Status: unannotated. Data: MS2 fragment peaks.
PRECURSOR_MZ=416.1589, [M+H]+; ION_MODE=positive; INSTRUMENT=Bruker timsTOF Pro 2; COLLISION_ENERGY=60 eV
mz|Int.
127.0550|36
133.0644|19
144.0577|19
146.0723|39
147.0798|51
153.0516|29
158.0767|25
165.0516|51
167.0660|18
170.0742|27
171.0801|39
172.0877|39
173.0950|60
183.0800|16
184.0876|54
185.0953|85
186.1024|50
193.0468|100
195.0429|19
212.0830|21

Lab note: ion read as [M+H]+, so M = 416.1589 - 1.0073 = 415.1516 Da.
Formula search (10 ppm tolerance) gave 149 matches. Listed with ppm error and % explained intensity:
C17H18FN9O3 -0.1 ppm, 100%
C15H20F3N9S +0.4 ppm, 100%
C22H20F3N3O2 +2.1 ppm, 100%
C20H17N9O2 +2.7 ppm, 100%
Peak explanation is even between C22H20F3N3O2 and C20H17N9O2. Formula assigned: C22H20F3N3O2 (+2.1 ppm, RDBE 13).
The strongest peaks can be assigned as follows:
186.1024 C11H12N3+, loss of C11H9F3O2
167.0660 C10H9F2+, loss of C12H12FN3O2
153.0516 C9H7F2+, loss of C13H14FN3O2
147.0798 C10H11O+, loss of C12H10F3N3O
Record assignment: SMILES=FC(F)(F)c1ccc(C2CC2C(=O)Nc2ccc3[nH]c(C4CCCO4)nc3c2)cc1; formula=C22H20F3N3O2
